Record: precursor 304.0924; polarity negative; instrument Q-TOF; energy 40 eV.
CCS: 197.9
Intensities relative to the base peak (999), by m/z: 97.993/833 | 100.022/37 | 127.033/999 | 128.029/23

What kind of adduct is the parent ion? [M-H]-
Molecule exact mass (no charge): 305.0998
Possible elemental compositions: C15H16FN3OS (-0.4 ppm), C17H20ClNS (-2.7 ppm), C15H19N3S2 (-7.7 ppm); 43 CHNOPSFCl formulas within 10 ppm
What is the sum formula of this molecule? C15H16FN3OS
What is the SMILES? CCc1cnc(NC(=O)NC2CCc3cc(F)ccc32)s1
